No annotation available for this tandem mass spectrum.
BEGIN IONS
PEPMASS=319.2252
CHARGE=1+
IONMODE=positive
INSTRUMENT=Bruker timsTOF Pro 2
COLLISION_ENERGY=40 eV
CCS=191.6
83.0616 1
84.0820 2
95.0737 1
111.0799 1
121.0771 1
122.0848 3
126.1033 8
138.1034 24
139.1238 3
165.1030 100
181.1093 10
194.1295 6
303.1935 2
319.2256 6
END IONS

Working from [M+H]+: M = 319.2252 - 1.0073 = 318.2179 Da.
Considering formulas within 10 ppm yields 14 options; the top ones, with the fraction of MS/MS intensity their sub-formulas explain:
C13H27FN6O2 -0.1 ppm, 25%
C14H31N4O2P -1.7 ppm, 25%
C16H26N6O +3.5 ppm, 98%
C13H30N6OS -7.1 ppm, 25%
Highest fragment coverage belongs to C16H26N6O, which deviates by +3.5 ppm and has RDBE 7.
Interpretation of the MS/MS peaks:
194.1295 C10H16N3O+, loss of C6H11N3
181.1093 C8H13N4O+, loss of C8H14N2
165.1030 C9H13N2O+, loss of C7H14N4
138.1034 C7H12N3+, loss of C9H15N3O
126.1033 C6H12N3+, loss of C10H15N3O
Q: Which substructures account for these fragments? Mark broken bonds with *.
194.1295 *CNC(=O)c1cc(C(C)(C)C)nn1C
181.1093 *C(=O)NCc1nnc(C(C)C)n1C
165.1030 *C(=O)c1cc(C(C)(C)C)nn1C
138.1034 *Cc1nnc(C(C)C)n1C
All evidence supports C16H26N6O with the connectivity CC(C)c1nnc(CNC(=O)c2cc(C(C)(C)C)nn2C)n1C.
